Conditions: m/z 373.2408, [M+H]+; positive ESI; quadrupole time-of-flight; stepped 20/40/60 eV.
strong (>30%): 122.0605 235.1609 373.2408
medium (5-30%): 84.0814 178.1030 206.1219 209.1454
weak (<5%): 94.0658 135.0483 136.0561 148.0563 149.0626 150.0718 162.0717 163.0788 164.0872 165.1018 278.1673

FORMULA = C21H29FN4O
SMILES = CCN1CCN(c2ccc(F)cc2C(C)NC(=O)c2ccn(C)c2C)CC1
NAME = N-{1-[2-(4-ethylpiperazin-1-yl)-5-fluorophenyl]ethyl}-1,2-dimethyl-1H-pyrrole-3-carboxamide
